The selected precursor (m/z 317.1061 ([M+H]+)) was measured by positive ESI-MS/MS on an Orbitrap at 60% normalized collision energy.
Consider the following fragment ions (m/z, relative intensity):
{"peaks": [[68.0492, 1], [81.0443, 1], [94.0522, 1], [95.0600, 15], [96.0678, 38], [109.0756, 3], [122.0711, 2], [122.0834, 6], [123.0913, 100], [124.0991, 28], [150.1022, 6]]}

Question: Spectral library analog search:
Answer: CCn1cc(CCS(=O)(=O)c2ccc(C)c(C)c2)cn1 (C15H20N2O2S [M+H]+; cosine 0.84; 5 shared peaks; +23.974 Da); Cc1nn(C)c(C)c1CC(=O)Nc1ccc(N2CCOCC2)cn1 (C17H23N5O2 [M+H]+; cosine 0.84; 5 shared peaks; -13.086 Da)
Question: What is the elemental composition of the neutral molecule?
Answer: C15H16N4O2S
Question: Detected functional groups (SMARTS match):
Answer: nitrile; sulfonamide; benzene ring; imidazole
Question: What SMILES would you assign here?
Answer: CCn1cnc2c1CN(S(=O)(=O)c1ccc(C#N)cc1)CC2
Question: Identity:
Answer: 4-({3-ETHYL-3H,4H,5H,6H,7H-IMIDAZO[4,5-C]PYRIDIN-5-YL}SULFONYL)BENZONITRILE
